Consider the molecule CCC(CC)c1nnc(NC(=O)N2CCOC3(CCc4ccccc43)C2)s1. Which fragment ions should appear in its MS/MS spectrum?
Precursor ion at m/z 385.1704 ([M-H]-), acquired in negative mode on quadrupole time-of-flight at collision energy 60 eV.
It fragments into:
peak_mz	RA %
82.0298	4
103.0554	14
115.0550	12
124.0510	22
129.0706	5
131.0497	35
141.0712	4
156.0810	6
158.0974	100
170.0970	5
186.0921	2
188.1073	19
256.1096	73
CCS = 202.7
